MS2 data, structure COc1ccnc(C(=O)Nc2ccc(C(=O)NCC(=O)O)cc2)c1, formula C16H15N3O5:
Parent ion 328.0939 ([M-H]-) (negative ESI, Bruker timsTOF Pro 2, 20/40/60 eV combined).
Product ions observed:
large [above 30% of base peak]:
284.1039 [C15H14N3O3-]	328.0942 [C16H14N3O5-]
medium [5-30%]:
94.0301 [C5H4NO-]	164.0715 [C9H10NO2-]	197.0722 [C12H9N2O-]	227.0829 [C13H11N2O2-]	241.0979	256.1095 [C14H14N3O2-]	257.0928 [C14H13N2O3-]
small [below 5%]:
119.0250 [C6H3N2O-]	212.0584	282.0879 [C15H12N3O3-]
Ion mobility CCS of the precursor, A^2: 195.7
